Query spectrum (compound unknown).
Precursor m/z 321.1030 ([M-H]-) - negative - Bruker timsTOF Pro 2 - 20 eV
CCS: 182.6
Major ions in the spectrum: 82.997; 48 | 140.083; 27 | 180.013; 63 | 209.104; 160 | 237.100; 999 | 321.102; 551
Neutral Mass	322.1100
Precursor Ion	C14H17N4O3S-
Fragments	237.100 C10H13N4O3-, 209.104 C9H13N4O2-, 180.013 C8H6NO2S-, 82.997 C4H3S-
Formula	C14H18N4O3S
Smiles	COCCn1ccc(NC(=O)C(C)NC(=O)c2cccs2)n1
Name	N-[1-(2-methoxyethyl)-1H-pyrazol-3-yl]-2-[(thiophen-2-yl)formamido]propanamide
